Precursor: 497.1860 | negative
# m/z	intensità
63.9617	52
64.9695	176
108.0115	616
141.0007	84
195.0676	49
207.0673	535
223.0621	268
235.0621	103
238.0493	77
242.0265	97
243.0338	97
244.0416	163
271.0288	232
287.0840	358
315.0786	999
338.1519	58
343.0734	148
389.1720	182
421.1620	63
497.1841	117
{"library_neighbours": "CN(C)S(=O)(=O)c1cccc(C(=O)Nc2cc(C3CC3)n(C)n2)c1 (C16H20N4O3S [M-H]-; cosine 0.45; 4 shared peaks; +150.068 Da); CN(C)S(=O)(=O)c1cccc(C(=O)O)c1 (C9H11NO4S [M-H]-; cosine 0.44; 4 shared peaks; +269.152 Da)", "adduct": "[M-H]-", "neutral_mass": "498.1937", "formula": "C25H30N4O5S", "precursor_ion": "C25H29N4O5S-", "rdbe": "13", "groups": "lactam; ketone; tertiary amine; sulfonamide; benzene ring; pyridine; piperidine", "smiles": "CN(C)S(=O)(=O)c1ccc(C(O)=C2C(=O)C(=O)N(CCN3CCCCC3)C2c2cccnc2)cc1", "instrument": "Orbitrap ID-X", "collision_energy": "45% (normalized)"}
